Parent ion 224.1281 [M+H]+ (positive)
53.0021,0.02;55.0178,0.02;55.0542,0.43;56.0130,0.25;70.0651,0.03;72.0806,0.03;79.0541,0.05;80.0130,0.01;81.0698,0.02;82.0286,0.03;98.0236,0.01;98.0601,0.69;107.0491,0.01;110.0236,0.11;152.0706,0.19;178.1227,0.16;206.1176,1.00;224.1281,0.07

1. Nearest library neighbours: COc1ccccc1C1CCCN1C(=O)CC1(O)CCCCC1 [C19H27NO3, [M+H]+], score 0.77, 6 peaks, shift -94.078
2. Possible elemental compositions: C12H17NO3 (-0.1 ppm), C10H19F2NS (+0.9 ppm), C7H18ClN5O (+3.7 ppm), C6H18N5O2P (+4.5 ppm)
3. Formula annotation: C12H17NO3
4. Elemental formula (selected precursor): C12H18NO3+
5. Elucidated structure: O=C(O)C1CC=CCC1C(=O)N1CCCC1
6. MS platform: Orbitrap ID-X, MSn scans merged into one pseudo-MS2
7. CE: merged NCE 20/30/40/60
